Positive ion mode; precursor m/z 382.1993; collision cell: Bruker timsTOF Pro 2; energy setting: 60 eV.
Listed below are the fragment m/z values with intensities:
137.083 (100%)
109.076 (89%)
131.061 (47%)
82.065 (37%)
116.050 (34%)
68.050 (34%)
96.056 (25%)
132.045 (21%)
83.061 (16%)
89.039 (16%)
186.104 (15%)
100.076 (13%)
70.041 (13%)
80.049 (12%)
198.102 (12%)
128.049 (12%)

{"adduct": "[M+H]+", "formula": "C19H23N7O2", "smiles": "CN1Cc2nncn2CC1c1nc(-c2ccc(CN3CCOCC3)cc2)no1"}
